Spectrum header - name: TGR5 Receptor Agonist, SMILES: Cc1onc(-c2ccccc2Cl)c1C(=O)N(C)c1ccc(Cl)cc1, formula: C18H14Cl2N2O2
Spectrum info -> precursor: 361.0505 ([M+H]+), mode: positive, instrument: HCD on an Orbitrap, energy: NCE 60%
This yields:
strong (>30%): 150.0104 178.0056
medium (5-30%): 43.0178
weak (<5%): 122.9994 140.0261
